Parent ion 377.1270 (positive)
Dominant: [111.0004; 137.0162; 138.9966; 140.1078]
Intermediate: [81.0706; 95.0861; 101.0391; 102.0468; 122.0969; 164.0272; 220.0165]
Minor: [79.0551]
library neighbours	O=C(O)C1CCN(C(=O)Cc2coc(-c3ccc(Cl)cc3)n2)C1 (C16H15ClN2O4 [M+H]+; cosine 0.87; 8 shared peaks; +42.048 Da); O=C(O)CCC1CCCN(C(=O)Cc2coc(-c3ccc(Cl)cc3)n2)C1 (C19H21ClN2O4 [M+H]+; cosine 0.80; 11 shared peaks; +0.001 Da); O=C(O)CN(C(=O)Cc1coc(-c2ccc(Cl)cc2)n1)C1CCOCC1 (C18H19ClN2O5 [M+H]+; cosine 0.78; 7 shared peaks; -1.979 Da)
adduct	[M+H]+
formula	C19H21ClN2O4
fragments	164.0272 C9H7ClN+, 140.1078 C8H14NO+, 111.0004 C6H4Cl+
smiles	O=C(O)CCC1CCCCN1C(=O)Cc1coc(-c2ccc(Cl)cc2)n1
instrument	Bruker timsTOF Pro 2
collision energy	60 eV
ccs	193.9
